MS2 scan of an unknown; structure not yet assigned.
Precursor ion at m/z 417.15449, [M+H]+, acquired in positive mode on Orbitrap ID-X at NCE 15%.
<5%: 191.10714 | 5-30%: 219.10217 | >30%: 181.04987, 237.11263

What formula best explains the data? C22H24O8. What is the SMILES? O=C1C2=C(C=C(C=CC)OC2)CC(OC(=O)c2c(O)cc(OC)c(O)c2C)C1(C)O.
